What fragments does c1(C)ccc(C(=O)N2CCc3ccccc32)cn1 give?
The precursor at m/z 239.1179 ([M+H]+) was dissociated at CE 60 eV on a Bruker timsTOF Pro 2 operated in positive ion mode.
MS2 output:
strong (>30%): 92.0505 93.0582 128.0501
medium (5-30%): 77.0394 78.0350 91.0550 101.0394 117.0583 118.0660 122.0609 154.0657
weak (<5%): 129.0462 167.0745 168.0817 169.0783 195.0926
CCS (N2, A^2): 158.1
